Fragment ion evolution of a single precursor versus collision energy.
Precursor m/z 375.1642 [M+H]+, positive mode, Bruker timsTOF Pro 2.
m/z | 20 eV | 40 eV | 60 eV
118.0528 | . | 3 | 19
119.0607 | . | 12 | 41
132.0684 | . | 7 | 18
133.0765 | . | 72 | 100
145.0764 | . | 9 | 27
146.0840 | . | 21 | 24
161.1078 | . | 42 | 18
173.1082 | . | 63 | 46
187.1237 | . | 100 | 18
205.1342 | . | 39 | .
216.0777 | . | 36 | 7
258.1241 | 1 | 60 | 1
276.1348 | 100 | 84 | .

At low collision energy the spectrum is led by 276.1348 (C14H18N3O3+); at high energy, 133.0765 (C8H9N2+) takes over.
{"fragments": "276.1348 C14H18N3O3+; 258.1241 C14H16N3O2+; 161.1078 C10H13N2+; 146.0840 C9H10N2+; 145.0764 C9H9N2+; 133.0765 C8H9N2+; 132.0684 C8H8N2+; 119.0607 C7H7N2+", "formula": "C16H21F3N4O3", "smiles": "O=C(CNc1ccccc1N1CCC(O)CC1)NC(=O)NCC(F)(F)F"}
